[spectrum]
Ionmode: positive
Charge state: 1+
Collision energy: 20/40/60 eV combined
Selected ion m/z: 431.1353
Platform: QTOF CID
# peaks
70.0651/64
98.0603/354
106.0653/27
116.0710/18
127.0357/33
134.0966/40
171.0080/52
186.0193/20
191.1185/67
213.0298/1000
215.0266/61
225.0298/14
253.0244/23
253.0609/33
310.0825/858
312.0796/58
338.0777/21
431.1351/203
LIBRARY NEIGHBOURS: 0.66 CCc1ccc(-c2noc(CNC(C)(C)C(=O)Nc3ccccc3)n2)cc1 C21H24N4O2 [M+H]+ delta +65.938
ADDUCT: [M+H]+
NEUTRAL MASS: 430.1275
FORMULA: C21H20F2N4O2S
RDBE: 13
GROUPS: amide; secondary amine; benzene ring; thiazole; aryl fluoride
SMILES: CC(C)(NCC(=O)Nc1nc(-c2ccc(F)c(F)c2)cs1)C(=O)Nc1ccccc1
